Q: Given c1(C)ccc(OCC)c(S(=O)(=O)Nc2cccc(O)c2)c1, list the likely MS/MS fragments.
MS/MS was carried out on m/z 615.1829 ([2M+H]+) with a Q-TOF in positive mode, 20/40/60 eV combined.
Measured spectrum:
strong (>30%): 308.096 [C15H18NO4S+]
medium (5-30%): 109.054 [C6H7NO+] 127.022 [C6H7OS+]
weak (<5%): 108.044 [C6H6NO+] 172.007 [C6H6NO3S+] 199.043 [C9H11O3S+]
Ion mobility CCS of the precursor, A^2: 234.9
